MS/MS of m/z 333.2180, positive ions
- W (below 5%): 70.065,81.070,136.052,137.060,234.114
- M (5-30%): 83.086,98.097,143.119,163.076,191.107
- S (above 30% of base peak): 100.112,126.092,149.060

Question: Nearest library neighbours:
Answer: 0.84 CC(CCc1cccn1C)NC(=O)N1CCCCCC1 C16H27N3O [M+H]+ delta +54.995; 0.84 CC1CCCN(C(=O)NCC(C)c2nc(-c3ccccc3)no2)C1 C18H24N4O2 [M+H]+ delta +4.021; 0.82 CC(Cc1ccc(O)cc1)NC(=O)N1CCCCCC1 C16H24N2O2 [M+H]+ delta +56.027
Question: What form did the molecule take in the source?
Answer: [M+H]+
Question: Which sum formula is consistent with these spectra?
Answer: C19H28N2O3
Question: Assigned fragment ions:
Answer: 149.060 C9H9O2+; 126.092 C7H12NO+; 100.112 C6H14N+
Question: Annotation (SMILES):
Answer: CC1CCCCN1C(=O)NCC(C)(C)c1ccc2c(c1)OCCO2
Question: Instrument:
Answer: Bruker timsTOF Pro 2
Question: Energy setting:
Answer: 40 eV
Question: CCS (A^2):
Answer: 179.7
